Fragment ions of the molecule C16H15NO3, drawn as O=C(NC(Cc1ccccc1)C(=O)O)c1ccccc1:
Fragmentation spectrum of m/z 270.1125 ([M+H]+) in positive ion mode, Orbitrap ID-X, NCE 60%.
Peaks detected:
tall, >30%	95.049	105.033 [C7H5O+]
medium, 5-30%	77.038 [C6H5+]	120.081 [C8H10N+]
short, <5%	53.038	103.054 [C8H7+]
